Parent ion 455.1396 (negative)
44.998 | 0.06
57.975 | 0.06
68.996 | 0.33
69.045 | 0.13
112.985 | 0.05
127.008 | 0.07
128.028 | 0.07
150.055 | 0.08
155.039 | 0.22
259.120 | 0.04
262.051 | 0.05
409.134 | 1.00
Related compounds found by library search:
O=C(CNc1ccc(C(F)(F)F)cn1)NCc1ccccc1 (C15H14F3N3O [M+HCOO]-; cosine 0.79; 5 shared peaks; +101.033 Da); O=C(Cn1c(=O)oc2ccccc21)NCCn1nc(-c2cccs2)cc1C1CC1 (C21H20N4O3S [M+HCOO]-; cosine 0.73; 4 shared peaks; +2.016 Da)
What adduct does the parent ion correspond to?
[M+HCOO]-
Neutral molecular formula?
C21H22N4O3S
How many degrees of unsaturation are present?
13
Top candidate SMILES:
CCn1c(CNC(=O)c2ccc(OC)cc2)nnc1SCC(=O)c1ccccc1
Instrument:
Orbitrap ID-X, MSn scans merged into one pseudo-MS2
CE:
merged NCE 15/20/40/60
